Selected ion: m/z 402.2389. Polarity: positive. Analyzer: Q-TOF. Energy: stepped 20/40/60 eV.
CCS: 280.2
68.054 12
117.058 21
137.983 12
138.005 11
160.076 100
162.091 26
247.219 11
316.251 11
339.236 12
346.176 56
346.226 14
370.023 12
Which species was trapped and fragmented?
[M+H]+
Formula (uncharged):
C22H31N3O4
PRECURSOR_FORMULA:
C22H32N3O4+
Note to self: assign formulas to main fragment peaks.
346.176 C18H24N3O4+, 162.091 C10H12NO+, 160.076 C10H10NO+, 117.058 C8H7N+
What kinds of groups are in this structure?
amide, methoxy, carbamate, benzene ring, indole, piperidine
Canonical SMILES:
COc1ccc2c(ccn2CC(=O)N2CCC(NC(=O)OC(C)(C)C)CC2C)c1
